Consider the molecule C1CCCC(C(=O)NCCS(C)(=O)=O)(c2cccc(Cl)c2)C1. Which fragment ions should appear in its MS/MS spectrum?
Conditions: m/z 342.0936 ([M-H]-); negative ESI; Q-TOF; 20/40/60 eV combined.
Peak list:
- 30-100%: 342.0941 [C16H21ClNO3S-]	193.0791 [C12H14Cl-]	78.9869 [CH3O2S-]
- 5-30%: 93.0020 [C2H5O2S-]	63.9634 [O2S-]	77.9785 [CH2O2S-]
- 0-5%: 148.0070 [C4H6NO3S-]
Ion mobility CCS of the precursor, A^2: 178.7
